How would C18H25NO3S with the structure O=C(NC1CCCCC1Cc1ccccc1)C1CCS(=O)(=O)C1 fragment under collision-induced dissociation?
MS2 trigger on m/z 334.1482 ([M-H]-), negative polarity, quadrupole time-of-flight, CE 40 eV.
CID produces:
+ [below 5%]:
107.0544 286.1277
++ [5-30%]:
64.9711 [HO2S-] 268.1705 [C18H22NO-] 270.1878 [C18H24NO-]
+++ [above 30% of base peak]:
63.9635 [O2S-] 90.9865 [C2H3O2S-]
